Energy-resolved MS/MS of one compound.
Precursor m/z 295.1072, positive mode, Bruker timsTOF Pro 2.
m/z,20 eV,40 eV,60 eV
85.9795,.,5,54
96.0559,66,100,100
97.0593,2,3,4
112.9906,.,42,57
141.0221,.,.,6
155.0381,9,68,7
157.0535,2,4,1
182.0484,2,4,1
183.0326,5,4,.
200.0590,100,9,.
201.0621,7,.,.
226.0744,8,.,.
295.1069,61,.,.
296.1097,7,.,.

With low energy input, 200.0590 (C8H11ClN3O+) is the prominent product ion; with high energy input, 96.0559 (C4H6N3+) is.
adduct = [M+H]+
fragments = 200.0590 C8H11ClN3O+, 155.0381 C7H8ClN2+, 112.9906 C4H2ClN2+, 96.0559 C4H6N3+
formula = C12H15ClN6O
smiles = N(C(=O)c1nc(C(C)C)ncc1Cl)C(C)c1nc[nH]n1
